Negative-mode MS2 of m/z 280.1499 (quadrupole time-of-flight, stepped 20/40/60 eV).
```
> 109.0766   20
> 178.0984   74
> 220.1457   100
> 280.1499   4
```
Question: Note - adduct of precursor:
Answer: [M-H]-
Question: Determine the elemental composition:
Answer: C14H23N3OS
Question: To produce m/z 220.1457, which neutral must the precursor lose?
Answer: C2H4S
Question: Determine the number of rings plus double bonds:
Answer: 5
Question: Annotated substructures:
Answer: amide; thioether; pyrazole
Question: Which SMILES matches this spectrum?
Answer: C1C(C(C)C)SCCN1C(=O)c1cc(C(C)C)[nH]n1
